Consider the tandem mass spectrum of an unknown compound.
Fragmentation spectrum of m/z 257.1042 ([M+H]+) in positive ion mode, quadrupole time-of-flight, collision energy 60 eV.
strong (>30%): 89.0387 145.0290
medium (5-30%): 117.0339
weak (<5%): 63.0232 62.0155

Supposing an [M+H]+ ion, M works out to 257.1042 - 1.0073 = 256.0969 Da.
19 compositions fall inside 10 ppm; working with C13H12N4O2 (+3.5 ppm; RDBE 10).
Formulas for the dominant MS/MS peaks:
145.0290 C9H5O2+, loss of C4H8N4
117.0339 C8H5O+, loss of C5H8N4O
89.0387 C7H5+, loss of C6H8N4O2
Which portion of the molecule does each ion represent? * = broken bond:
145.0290 *C(=O)c1coc2ccccc12
117.0339 *c1coc2ccccc12
So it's Cn1cnc(CNC(=O)c2coc3ccccc23)n1, which fits C13H12N4O2.
